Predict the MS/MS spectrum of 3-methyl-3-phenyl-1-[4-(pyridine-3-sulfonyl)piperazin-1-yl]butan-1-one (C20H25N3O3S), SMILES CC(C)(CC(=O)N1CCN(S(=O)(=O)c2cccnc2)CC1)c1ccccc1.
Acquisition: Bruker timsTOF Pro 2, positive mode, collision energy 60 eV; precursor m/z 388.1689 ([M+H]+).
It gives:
strong (>30%): 91.054 119.086 [C9H11+]
medium (5-30%): 85.076 [C4H9N2+]
weak (<5%): 83.061 [C4H7N2+] 79.054 [C6H7+]
